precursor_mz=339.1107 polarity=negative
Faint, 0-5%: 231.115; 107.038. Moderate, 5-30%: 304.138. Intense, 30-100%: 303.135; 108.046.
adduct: [M+Cl]-
formula: C16H20N2O4
fragments: 303.135 C16H19N2O4-, 231.115 C13H15N2O2-, 108.046 C6H6NO-
neutral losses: ClH (hydrogen chloride) to 303.135
rdbe: 8
smiles: O=C(Nc1ccccc1O)C1CCN(C2CCOC2=O)CC1
instrument: Bruker timsTOF Pro 2
collision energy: 20/40/60 eV combined
ccs: 247.6
